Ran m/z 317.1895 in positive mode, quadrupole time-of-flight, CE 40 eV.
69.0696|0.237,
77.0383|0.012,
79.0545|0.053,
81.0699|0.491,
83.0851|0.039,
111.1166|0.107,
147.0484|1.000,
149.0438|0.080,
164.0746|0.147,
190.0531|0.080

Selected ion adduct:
[M+H]+
Formula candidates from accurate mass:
C15H28N2O3S (+0.5 ppm), C18H24F4 (+2.6 ppm), C12H26F2N2O5 (+3.9 ppm), C13H27F3N2OS (+8.2 ppm), C17H26F2O3 (-8.8 ppm); 21 CHNOPSFCl formulas within 10 ppm
Empirical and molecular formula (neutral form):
C15H28N2O3S
Looking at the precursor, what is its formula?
C15H29N2O3S+
How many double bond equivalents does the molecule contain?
3
Which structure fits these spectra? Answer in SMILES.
CC(C)(NC(=O)NCC1CCS(=O)(=O)CC1)C1CCCC1
